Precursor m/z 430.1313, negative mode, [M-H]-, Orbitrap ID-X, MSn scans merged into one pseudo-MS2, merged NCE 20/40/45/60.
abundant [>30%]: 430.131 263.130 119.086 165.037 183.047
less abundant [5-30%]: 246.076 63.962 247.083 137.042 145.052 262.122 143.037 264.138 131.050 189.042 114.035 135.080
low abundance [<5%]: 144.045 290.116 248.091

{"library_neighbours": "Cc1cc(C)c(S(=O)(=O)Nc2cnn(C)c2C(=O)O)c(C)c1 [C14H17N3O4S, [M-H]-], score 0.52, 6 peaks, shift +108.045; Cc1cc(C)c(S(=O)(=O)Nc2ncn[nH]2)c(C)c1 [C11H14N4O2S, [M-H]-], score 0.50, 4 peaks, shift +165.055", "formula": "C22H25NO6S", "smiles": "COCCOC(=O)c1c(C)oc2ccc(NS(=O)(=O)c3c(C)cc(C)cc3C)cc12"}
